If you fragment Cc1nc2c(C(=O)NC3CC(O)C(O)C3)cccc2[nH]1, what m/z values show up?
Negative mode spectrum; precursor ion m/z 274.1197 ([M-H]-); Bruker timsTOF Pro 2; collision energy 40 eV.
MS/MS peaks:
129.045[159],
130.054[208],
131.061[1000],
156.057[503],
174.068[709],
200.084[51],
238.099[47],
274.117[121]
CCS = 171.1
